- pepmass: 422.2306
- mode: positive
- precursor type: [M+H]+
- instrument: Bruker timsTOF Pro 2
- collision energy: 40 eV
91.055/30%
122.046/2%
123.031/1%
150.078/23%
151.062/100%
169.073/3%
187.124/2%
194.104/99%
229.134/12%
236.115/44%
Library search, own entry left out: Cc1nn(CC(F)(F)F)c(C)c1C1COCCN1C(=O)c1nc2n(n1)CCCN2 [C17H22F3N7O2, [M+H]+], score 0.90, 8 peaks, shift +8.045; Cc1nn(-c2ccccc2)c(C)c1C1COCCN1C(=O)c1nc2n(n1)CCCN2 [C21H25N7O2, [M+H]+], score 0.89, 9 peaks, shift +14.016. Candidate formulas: C17H30F3N7S (-0.5 ppm), C16H33Cl2N9 (-0.7 ppm), C22H27N7O2 (+1.7 ppm), C22H32FN3O2S (+8.1 ppm); 81 CHNOPSFCl formulas within 10 ppm. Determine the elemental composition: C22H27N7O2. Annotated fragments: 236.115 C10H14N5O2+; 194.104 C8H12N5O+; 151.062 C6H7N4O+; 150.078 C6H8N5+; 91.055 C7H7+. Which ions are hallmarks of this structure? 91.055 = benzyl/tropylium. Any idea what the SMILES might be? Cc1nn(Cc2ccccc2)c(C)c1C1COCCN1C(=O)c1nc2n(n1)CCCN2.
